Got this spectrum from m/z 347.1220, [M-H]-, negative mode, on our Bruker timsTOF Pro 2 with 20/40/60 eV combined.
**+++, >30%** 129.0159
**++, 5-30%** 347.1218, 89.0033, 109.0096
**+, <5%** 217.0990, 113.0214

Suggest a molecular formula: C18H18F2N2O3. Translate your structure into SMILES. O=C(O)c1cccnc1CN1CCC(Oc2ccc(F)cc2F)CC1.
